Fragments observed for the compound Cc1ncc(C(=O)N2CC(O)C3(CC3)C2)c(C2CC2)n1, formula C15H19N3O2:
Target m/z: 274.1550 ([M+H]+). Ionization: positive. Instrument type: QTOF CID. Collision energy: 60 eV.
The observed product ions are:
65.0390 Th / 27 C5H5+, 77.0393 Th / 100 C6H5+, 80.0499 Th / 15 C5H6N+, 92.0500 Th / 74 C6H6N+, 93.0573 Th / 43 C6H7N+
94.0656 Th / 66 C6H8N+, 120.0448 Th / 17 C7H6NO+, 121.0767 Th / 18 C7H9N2+, 132.0690 Th / 15 C8H8N2+, 133.0763 Th / 38 C8H9N2+
145.0766 Th / 21 C9H9N2+, 161.0711 Th / 25 C9H9N2O+
Collision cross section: 169.4
